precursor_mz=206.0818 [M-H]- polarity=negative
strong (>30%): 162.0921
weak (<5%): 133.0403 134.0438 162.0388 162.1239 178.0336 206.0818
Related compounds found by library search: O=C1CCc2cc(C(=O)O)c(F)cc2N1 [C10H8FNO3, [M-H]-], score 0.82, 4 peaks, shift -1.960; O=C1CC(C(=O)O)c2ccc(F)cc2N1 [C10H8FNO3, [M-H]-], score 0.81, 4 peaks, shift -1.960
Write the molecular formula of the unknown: C11H13NO3
Annotated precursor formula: C11H12NO3-
Main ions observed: 162.0921 C10H12NO-
Elucidated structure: CC(C)NC(=O)c1ccc(C(=O)O)cc1
Common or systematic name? N-Isopropylterephthalamic acid
Which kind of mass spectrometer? Orbitrap ID-X
Energy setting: NCE 30%
